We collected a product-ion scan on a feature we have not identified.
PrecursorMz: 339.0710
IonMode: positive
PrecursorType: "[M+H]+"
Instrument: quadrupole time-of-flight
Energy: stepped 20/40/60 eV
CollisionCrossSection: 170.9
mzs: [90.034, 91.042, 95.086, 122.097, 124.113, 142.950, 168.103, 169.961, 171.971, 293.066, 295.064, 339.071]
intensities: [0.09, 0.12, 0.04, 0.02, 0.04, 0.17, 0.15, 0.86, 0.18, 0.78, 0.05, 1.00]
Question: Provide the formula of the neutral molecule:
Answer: C15H19BrN2O2
Question: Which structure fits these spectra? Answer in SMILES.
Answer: c1ncc(Br)cc1CN1CC2CCCCC2C1C(=O)O
Question: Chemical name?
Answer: rac-(1R,3aS,7aR)-2-[(5-bromopyridin-3-yl)methyl]-octahydro-1H-isoindole-1-carboxylic acid
